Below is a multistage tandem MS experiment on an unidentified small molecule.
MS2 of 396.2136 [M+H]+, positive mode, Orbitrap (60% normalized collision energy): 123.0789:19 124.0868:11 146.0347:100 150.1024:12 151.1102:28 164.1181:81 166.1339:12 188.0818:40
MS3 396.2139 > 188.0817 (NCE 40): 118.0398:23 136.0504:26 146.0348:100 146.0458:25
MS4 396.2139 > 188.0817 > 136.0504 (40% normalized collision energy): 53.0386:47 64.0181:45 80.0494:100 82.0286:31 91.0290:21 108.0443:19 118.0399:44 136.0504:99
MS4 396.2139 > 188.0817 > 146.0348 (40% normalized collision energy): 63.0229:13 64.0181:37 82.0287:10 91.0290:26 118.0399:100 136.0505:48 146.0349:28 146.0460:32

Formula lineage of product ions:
C20H26N7O2+ -(C10H16N4O)-> C10H10N3O+ -(C4H4)-> C6H6N3O+
C20H26N7O2+ -(C10H16N4O)-> C10H10N3O+ -(C3H6)-> C7H4N3O+
Formula: C20H25N7O2
Smiles: Cc1cc(N2CCCC(NC(=O)c3cnc4c(cnn4C(C)C)c3)C2=O)n(C)n1
